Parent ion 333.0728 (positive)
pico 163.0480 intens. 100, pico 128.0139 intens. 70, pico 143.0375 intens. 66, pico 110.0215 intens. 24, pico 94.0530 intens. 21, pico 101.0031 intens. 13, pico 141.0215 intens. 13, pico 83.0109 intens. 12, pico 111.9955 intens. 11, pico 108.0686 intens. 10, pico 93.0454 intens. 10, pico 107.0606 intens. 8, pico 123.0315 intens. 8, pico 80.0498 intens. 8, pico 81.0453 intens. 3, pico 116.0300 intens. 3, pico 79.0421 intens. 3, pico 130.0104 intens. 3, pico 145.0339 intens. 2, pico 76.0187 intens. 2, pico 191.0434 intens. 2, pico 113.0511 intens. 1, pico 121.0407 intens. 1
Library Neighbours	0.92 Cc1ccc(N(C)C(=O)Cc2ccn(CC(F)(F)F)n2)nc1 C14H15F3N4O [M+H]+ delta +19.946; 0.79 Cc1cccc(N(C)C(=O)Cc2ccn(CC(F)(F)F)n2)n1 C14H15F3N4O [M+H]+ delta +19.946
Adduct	[M+H]+
Formula	C13H12ClF3N4O
Precursor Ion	C13H13ClF3N4O+
Fragments	163.0480 C6H6F3N2+, 143.0375 C6H8ClN2+, 141.0215 C6H6ClN2+, 128.0139 C8H2NO+, 94.0530 C5H6N2+
Groups	amide; pyridine; pyrazole; trifluoromethyl; aryl chloride
Smiles	CN(C(=O)Cc1ccn(CC(F)(F)F)n1)c1ccc(Cl)cn1
Instrument	Bruker timsTOF Pro 2
Collision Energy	60 eV
Ccs	167.2
